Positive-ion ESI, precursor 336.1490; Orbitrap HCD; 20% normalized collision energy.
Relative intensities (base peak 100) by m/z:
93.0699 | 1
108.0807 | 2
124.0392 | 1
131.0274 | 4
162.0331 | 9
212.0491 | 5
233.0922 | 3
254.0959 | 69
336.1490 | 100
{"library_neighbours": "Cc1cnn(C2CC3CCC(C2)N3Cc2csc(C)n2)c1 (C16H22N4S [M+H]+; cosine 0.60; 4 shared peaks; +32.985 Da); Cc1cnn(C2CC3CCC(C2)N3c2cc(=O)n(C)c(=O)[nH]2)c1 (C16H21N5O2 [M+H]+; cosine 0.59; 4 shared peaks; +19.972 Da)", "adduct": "[M+H]+", "neutral_mass": "335.1416", "formula": "C15H21N5O2S", "fragments": "254.0959 C11H16N3O2S+; 212.0491 C8H10N3O2S+; 162.0331 C4H8N3O2S+", "smiles": "Cc1cnn(C2CC3CCC(C2)N3S(=O)(=O)c2cn(C)cn2)c1"}
